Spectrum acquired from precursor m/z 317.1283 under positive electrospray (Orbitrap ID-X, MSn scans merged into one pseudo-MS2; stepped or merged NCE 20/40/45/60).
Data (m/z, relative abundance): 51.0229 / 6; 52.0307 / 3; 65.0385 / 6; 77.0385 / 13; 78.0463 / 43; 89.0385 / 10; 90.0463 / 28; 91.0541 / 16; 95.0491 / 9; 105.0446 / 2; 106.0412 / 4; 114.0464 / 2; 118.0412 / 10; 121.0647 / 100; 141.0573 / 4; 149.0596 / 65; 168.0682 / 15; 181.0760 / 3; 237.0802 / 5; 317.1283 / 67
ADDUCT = [M+H]+
FORMULA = C20H16N2O2
SMILES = CC(=O)Oc1ccc(Cn2cnc3cc4ccccc4cc32)cc1
